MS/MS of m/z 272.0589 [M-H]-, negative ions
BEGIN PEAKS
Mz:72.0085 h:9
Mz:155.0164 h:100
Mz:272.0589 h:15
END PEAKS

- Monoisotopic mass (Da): 273.0671
- Molecular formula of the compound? C11H15NO5S
- Annotate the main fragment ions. 72.0085 C2H2NO2-
- In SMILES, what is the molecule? Cc1ccc(S(=O)(=O)NC(C(=O)O)C(C)O)cc1
- Which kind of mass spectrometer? Orbitrap ID-X
- Energy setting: 20% (normalized)
